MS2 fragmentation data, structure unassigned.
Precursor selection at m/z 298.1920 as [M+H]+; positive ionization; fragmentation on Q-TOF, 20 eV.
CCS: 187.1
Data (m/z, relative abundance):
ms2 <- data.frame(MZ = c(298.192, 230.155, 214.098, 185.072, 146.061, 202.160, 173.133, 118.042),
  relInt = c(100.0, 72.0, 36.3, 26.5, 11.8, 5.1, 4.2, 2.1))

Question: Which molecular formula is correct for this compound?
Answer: C18H23N3O
Question: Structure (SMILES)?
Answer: CC1(C)N(C(=O)c2ccc(Cn3ccnc3)cc2)CC1(C)C
